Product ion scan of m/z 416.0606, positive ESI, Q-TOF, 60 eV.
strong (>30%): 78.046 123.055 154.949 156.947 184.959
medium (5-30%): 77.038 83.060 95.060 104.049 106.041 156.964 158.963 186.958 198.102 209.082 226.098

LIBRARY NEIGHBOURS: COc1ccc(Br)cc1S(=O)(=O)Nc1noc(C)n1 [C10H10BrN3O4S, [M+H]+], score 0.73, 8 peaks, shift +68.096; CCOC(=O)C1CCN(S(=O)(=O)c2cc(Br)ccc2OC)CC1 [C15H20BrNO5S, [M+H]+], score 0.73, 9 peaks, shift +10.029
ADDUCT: [M+H]+
FORMULA: C19H18BrN3O3
FRAGMENTS: 184.959 C7H6BrO+; 154.949 C6H4Br+; 78.046 C6H6+
DIAGNOSTIC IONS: 77.038 = phenyl
SMILES: c1(OCC(=O)Nc2c(C)n(C)n(-c3ccccc3)c2=O)ccc(Br)cc1
NAME: 2-(4-bromophenoxy)-N-(1,5-dimethyl-3-oxo-2-phenyl-2,3-dihydro-1H-pyrazol-4-yl)acetamide
